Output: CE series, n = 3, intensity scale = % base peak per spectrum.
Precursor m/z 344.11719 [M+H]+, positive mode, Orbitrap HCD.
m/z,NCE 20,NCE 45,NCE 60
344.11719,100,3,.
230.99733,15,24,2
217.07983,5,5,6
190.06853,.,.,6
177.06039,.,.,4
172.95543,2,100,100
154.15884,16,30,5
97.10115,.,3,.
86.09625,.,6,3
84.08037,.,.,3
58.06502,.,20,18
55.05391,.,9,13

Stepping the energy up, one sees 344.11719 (C17H24Cl2NO2+) lose its lead to 172.95543 (C7H3Cl2O+).
Formula	C17H23Cl2NO2
Name	1-(2,6-dimethylpiperidin-1-yl)propan-2-yl 2,4-dichlorobenzoate
Smiles	CC(CN1C(C)CCCC1C)OC(=O)c1ccc(Cl)cc1Cl
